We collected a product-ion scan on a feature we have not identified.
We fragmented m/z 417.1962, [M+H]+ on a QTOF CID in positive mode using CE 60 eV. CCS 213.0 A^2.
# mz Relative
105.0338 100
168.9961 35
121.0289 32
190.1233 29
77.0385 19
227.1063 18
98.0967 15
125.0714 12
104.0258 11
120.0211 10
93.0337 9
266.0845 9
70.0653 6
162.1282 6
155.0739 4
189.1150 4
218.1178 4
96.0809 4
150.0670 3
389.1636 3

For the [M+H]+ case the neutral comes to 417.1962 - 1.0073 = 416.1889 Da.
Elemental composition C21H28N4O3S (+1.7 ppm, RDBE 10), picked from 126 formulas within 10 ppm.
Main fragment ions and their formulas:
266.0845 C13H16NO3S+, loss of C8H13N3
168.9961 C7H5O3S+, loss of C14H24N4
150.0670 C7H8N3O+, loss of C14H21NO2S
105.0338 C7H5O+, loss of C14H24N4O2S; benzoyl
104.0258 C5H2N3+, loss of C16H27NO3S
98.0967 C6H12N+, loss of C15H17N3O3S
96.0809 C6H10N+, loss of C15H19N3O3S
77.0385 C6H5+, loss of C15H24N4O3S; phenyl
70.0653 C4H8N+, loss of C17H21N3O3S
Matched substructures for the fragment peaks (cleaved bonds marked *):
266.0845 *C(=O)c1cccc(S(=O)(=O)N2CCCCCC2)c1
168.9961 *C(=O)c1cccc(S(*)(=O)=O)c1
105.0338 *C(=O)c1cccc(*)c1
98.0967 *N1CCCCCC1
Final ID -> Cn1nc(C2CCC2)cc1NC(=O)c1cccc(S(=O)(=O)N2CCCCCC2)c1 | C21H28N4O3S
